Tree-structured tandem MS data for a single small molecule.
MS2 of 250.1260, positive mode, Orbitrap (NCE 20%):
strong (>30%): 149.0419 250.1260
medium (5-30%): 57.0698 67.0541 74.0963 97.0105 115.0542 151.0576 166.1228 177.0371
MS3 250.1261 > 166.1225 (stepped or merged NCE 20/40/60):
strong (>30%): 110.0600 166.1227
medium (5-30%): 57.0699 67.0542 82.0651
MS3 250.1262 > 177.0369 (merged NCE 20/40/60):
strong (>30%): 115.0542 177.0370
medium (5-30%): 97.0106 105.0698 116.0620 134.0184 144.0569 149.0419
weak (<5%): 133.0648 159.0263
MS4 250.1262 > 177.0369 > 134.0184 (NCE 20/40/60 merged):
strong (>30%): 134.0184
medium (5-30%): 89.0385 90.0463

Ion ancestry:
C14H20NOS+ -(C4H4S)-> C10H16NO+
C14H20NOS+ -(C4H11N)-> C10H9OS+ -(C2H3O)-> C8H6S+
Question: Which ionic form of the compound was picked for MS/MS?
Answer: [M+H]+
Question: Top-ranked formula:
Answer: C14H19NOS
Question: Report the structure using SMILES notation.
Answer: CC(C)CNC(=O)C=CC=CCc1cccs1
